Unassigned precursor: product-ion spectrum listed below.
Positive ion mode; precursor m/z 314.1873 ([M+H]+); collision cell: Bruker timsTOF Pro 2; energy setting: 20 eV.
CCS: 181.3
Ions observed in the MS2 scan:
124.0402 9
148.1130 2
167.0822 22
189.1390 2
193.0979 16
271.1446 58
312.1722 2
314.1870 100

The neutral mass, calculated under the [M+H]+ assumption, is 314.1873 - 1.0073 = 313.1800 Da.
Formula: C18H23N3O2, +3.2 ppm, RDBE 9 (one of 26 candidates at 10 ppm).
Explaining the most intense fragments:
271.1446 C16H19N2O2+, loss of C2H5N
193.0979 C10H13N2O2+, loss of C8H11N
167.0822 C8H11N2O2+, loss of C10H13N
124.0402 C6H6NO2+, loss of C12H18N2
Assign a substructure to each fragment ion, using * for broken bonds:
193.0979 *CCN(CC*)C(=O)c1nc(C)oc1C
124.0402 *C(=O)c1nc(C)oc1C
Confirmed: Cc1ccc(C)c(N2CCN(C(=O)c3nc(C)oc3C)CC2)c1 (C18H23N3O2).
